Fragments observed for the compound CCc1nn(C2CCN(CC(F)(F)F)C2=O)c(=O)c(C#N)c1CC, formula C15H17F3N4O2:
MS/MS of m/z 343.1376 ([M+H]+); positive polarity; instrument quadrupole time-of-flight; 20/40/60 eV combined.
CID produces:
92.0314	9
110.0219	2
112.0375	22
138.0534	5
162.0675	7
163.0774	9
178.0984	67
204.1140	17
216.1141	4
343.1385	100
CCS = 174.8
